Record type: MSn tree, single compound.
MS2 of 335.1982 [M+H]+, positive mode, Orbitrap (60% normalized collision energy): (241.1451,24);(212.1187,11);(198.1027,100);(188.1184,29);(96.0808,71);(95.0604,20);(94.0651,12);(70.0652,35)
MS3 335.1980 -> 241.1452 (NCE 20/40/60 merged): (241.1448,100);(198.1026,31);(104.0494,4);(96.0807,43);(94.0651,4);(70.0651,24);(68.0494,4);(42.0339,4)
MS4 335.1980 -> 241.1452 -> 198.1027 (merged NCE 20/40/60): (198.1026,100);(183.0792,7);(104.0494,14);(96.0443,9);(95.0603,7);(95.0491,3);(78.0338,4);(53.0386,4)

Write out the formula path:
C19H23N6+ -(C5H6N2)-> C14H17N4+ -(C2H5N)-> C12H12N3+
Q: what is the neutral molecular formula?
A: C19H22N6
Q: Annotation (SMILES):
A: Cc1ccnc(CN2CCC(c3nc(-c4ccccc4)n[nH]3)CC2)n1
